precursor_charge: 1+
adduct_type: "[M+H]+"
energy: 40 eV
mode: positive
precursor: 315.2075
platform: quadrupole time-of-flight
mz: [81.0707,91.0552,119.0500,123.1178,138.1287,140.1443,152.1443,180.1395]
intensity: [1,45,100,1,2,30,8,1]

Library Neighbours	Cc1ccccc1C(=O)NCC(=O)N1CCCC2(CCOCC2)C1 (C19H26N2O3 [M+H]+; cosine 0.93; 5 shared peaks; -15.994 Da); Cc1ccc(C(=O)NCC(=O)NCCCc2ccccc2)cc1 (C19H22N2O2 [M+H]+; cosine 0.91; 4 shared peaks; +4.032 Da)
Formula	C19H26N2O2
Fragments	140.1443 C9H18N+, 119.0500 C8H7O+, 91.0552 C7H7+
Smiles	Cc1ccccc1C(=O)NCC(=O)N1CCC2(CCC(C)C2)C1
